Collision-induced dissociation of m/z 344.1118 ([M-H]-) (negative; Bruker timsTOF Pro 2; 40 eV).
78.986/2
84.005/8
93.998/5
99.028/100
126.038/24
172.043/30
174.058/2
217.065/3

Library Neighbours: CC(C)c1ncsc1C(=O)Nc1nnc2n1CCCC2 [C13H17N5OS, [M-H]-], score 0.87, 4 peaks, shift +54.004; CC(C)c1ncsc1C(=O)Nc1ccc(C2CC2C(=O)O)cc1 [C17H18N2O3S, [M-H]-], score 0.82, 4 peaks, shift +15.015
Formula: C14H23N3O3S2
Fragments: 217.065 C8H13N2O3S-, 172.043 C7H10NO2S-, 126.038 C6H8NS-, 93.998 CH4NO2S-
Groups: amide; sulfonamide; thiazole
Smiles: CC(C)c1ncsc1C(=O)NC1CCCC1CNS(C)(=O)=O
